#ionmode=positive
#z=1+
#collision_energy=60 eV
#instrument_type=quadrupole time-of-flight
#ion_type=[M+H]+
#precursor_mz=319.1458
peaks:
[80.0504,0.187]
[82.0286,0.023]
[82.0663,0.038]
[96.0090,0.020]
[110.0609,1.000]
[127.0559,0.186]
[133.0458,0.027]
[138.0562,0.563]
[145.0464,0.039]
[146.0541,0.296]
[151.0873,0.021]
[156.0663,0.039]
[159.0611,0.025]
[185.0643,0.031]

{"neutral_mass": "318.1380", "precursor_ion": "C17H20FN2O3+", "fragments": "146.0541 C10H7F+, 145.0464 C10H6F+, 82.0663 C5H8N+", "formula": "C17H19FN2O3", "rdbe": "9", "groups": "amide; alcohol; benzene ring; pyrrolidine; aryl fluoride", "smiles": "C1C(O)CN(C(=O)c2coc(CCC)n2)C1c1cccc(F)c1"}
